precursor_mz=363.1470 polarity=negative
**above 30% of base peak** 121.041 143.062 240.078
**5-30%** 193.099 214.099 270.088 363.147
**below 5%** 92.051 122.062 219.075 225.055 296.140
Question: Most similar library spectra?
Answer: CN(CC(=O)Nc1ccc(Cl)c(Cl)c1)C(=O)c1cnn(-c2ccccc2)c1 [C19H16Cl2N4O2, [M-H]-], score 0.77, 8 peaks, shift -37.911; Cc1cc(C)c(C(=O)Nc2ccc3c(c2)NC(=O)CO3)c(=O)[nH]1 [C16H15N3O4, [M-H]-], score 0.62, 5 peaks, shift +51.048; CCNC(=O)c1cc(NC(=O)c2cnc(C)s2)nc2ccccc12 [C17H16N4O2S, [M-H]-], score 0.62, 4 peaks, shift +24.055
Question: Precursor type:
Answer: [M-H]-
Question: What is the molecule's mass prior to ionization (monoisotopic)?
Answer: 364.1535
Question: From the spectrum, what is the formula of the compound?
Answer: C20H20N4O3
Question: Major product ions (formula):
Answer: 270.088 C14H12N3O3-, 240.078 C13H10N3O2-, 214.099 C12H12N3O-, 193.099 C10H13N2O2-, 143.062 C9H7N2-, 122.062 C7H8NO-, 121.041 C6H5N2O-
Question: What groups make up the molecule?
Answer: amide; methoxy; benzene ring; pyrazole
Question: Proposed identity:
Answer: N-(3-methoxyphenyl)-2-[N-methyl-1-(1-phenyl-1H-pyrazol-4-yl)formamido]acetamide
Question: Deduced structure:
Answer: COc1cccc(NC(=O)CN(C)C(=O)c2cnn(-c3ccccc3)c2)c1
Question: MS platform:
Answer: Bruker timsTOF Pro 2
Question: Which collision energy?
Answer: 20 eV
Question: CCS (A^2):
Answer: 188.9
